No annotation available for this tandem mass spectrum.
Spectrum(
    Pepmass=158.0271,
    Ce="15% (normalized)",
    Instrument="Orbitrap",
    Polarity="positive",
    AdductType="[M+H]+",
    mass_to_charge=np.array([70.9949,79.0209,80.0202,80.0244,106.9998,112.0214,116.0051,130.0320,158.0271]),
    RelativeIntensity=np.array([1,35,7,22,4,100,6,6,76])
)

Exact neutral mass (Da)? 157.0197
Which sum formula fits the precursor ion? C6H8NO2S+
Identify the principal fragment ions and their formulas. 130.0320 C5H8NOS+, 112.0214 C5H6NS+
What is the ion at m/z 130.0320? C5H8NOS+
Precursor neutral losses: CO (carbon monoxide) to 130.0320; CH2O2 (formic acid (or H2O + CO)) to 112.0214
Formula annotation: C6H7NO2S
rdbe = 4
Functional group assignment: carboxylic acid, thiazole
Report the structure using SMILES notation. Cc1nc(CC(=O)O)cs1
